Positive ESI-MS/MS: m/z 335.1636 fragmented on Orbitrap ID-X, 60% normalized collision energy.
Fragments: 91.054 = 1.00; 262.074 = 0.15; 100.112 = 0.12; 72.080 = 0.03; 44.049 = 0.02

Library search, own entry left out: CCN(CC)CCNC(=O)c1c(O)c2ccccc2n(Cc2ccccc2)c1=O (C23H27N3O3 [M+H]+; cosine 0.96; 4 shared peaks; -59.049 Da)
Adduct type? [M+H]+
Which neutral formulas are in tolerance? C14H26N2O5S (+0.2 ppm), C12H20F2N6O3 (-0.5 ppm), C17H23ClN4O (+0.9 ppm), C17H31ClS2 (+2.3 ppm), C12H23ClF4N4 (+4.7 ppm); 23 CHNOPSFCl formulas within 5 ppm
What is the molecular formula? C17H23ClN4O
Characteristic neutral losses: C4H11N (diethylamine) to 262.074
Give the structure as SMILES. CCN(CC)CCn1ncc(NCc2ccccc2)c(Cl)c1=O
